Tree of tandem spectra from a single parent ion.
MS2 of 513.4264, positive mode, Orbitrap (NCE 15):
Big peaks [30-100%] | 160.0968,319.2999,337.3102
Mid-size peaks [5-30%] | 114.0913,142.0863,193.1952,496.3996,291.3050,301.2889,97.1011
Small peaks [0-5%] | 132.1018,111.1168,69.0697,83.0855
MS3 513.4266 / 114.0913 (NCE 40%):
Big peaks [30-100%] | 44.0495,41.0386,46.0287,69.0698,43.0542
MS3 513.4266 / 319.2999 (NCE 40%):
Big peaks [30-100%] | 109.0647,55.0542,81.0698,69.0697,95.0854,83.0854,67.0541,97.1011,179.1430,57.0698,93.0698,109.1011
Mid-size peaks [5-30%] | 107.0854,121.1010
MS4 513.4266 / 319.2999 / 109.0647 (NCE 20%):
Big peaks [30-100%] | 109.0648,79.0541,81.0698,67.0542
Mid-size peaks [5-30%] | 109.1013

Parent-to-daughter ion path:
C29H57N2O5+, minus C23H45NO4 gives C6H12NO+
C29H57N2O5+, minus C7H18N2O4 gives C22H39O+, minus C15H30 gives C7H9O+
Q: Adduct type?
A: [M+NH4]+
Q: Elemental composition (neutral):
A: C29H53NO5
Q: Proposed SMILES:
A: CCCCCCCCCCCC(CC1OC(=O)C1CCCCCC)OC(=O)C(CC(C)C)NC=O
Q: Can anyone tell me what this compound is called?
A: orlistat
